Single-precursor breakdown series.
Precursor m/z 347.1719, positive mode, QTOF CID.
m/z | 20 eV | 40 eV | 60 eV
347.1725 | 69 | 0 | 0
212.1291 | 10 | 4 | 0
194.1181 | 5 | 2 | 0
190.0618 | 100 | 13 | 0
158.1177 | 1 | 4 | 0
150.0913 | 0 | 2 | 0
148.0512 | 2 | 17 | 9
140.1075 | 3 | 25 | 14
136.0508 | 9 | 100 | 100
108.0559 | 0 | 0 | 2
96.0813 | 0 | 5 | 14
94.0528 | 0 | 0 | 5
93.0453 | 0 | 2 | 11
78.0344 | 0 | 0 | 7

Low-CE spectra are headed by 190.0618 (C9H8N3O2+); high-CE spectra are headed by 136.0508 (C6H6N3O+).
adduct	[M+H]+
fragments	190.0618 C9H8N3O2+, 148.0512 C7H6N3O+, 140.1075 C8H14NO+, 136.0508 C6H6N3O+, 96.0813 C6H10N+
formula	C17H22N4O4
smiles	O=C(O)CCC1CCCN(C(=O)CCn2nc3ccccn3c2=O)C1
